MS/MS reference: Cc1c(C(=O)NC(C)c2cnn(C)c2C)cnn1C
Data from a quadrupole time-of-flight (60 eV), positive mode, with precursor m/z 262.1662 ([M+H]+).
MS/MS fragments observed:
# weak, up to 5%
82.030, 94.066, 77.040, 93.046, 67.043, 83.062
# medium, 5 to 30%
80.051, 108.069, 107.061, 82.066, 97.077, 79.055, 95.061
# strong, over 30%
123.056, 123.092
